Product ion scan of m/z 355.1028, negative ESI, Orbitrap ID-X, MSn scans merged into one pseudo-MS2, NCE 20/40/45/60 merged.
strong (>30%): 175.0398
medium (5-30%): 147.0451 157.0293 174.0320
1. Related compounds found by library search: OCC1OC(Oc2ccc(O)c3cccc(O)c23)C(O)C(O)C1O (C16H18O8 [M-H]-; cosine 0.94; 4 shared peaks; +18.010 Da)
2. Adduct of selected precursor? [M-H]-
3. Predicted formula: C16H20O9
4. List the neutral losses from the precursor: C6H12O6 (a hexose) to 175.0398
5. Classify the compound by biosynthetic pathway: Polyketides > Naphthalenes
6. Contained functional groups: ketone, phenol, alcohol, glycoside, benzene ring
7. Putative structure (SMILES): O=C1CCC(OC2OC(CO)C(O)C(O)C2O)c2c(O)ccc(O)c21
8. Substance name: Juglanoside D
9. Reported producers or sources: Juglans mandshurica
